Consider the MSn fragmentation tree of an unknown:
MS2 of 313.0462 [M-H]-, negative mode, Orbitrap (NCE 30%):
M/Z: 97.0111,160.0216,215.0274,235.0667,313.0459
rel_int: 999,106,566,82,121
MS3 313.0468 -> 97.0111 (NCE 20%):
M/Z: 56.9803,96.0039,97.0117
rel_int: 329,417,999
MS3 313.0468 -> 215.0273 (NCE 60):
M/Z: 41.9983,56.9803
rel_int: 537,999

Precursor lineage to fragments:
C16H13N2OS2- -(C11H8N2OS)-> C5H5S-
C16H13N2OS2- -(C5H6S)-> C11H7N2OS-
FORMULA: C16H14N2OS2
SMILES: N(Cc1cncc(-c2cccs2)c1)C(=O)c1ccc(C)s1
